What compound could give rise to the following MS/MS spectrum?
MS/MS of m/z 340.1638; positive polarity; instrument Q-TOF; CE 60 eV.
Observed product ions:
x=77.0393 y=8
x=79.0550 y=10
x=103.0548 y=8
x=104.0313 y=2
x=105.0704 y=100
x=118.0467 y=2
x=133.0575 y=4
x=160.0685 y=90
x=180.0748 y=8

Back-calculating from [M+H]+, 340.1638 - 1.0073 yields a neutral mass of 339.1565 Da.
My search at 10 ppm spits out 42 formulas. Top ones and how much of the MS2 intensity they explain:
C17H20F3N3O +2.0 ppm, 100%
C20H19F2N3 +5.4 ppm, 100%
C10H17F4N9 +6.5 ppm, 100%
Fragment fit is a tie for C17H20F3N3O and C20H19F2N3. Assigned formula C17H20F3N3O (+2.0 ppm, RDBE 8).
Can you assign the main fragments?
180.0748 C6H9F3N3+, loss of C11H12O
160.0685 C6H8F2N3+, loss of C11H13FO
105.0704 C8H9+, loss of C9H12F3N3O
103.0548 C8H7+, loss of C9H14F3N3O
For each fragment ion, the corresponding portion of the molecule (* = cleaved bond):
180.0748 *Nc1c(C)c(C(F)(F)F)nn1C
105.0704 *Cc1ccc(C)cc1
103.0548 *Cc1ccc(C)cc1
Name: N-[1,4-dimethyl-3-(trifluoromethyl)-1H-pyrazol-5-yl]-2-methyl-3-(4-methylphenyl)propanamide; Formula: C17H20F3N3O; SMILES: CC(Cc1ccc(C)cc1)C(=O)Nc1c(C)c(C(F)(F)F)nn1C
